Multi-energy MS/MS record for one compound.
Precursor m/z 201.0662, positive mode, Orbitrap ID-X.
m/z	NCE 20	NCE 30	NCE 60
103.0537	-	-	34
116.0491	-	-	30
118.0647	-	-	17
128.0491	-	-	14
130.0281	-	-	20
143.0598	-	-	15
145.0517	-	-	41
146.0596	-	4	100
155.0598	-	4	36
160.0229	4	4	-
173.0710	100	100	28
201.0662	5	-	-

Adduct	[M+H-H2O]+
Formula	C11H10N2O3
Smiles	Cc1nn(CC(=O)O)c(=O)c2ccccc12
